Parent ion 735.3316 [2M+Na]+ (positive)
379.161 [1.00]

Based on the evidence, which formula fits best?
C16H20N8O2
Assign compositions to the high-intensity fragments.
379.161 C16H20N8NaO2+
Instrument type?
Bruker timsTOF Pro 2
Energy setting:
20 eV
CCS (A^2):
269.8
